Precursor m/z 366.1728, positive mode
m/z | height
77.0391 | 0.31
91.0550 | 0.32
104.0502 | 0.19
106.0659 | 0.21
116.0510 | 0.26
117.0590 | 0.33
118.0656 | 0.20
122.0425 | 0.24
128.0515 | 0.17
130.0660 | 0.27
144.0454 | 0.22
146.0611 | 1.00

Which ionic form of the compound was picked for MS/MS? [M+H]+
Computed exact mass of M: 365.1652
State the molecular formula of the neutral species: C20H20FN5O
Identify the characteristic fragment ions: 77.0391 = phenyl
Compound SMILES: c1cccc(-n2cc(C(=O)N3CCN(c4cccc(F)c4)CC3C)nn2)c1
Instrument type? Bruker timsTOF Pro 2
Which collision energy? 60 eV
Collision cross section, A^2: 191.9
